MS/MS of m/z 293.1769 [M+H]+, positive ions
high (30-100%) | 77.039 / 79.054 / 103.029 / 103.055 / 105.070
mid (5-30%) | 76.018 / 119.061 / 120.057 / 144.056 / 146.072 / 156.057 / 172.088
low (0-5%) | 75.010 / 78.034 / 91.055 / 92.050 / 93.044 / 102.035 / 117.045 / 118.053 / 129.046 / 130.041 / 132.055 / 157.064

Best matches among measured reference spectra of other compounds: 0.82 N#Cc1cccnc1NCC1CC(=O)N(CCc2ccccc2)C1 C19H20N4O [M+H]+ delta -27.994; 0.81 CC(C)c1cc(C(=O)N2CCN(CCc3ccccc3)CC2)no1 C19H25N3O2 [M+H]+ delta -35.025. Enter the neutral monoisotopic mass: 292.1688. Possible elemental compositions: C18H20N4 (+2.8 ppm), C8H18F2N10 (+4.2 ppm), C15H24N4S (-8.7 ppm); 16 CHNOPSFCl formulas within 10 ppm. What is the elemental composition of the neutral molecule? C18H20N4. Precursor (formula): C18H21N4+. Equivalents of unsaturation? 11. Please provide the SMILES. N#Cc1ccnc(N2CCN(CCc3ccccc3)CC2)c1. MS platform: Bruker timsTOF Pro 2. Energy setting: 60 eV. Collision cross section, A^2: 175.1.
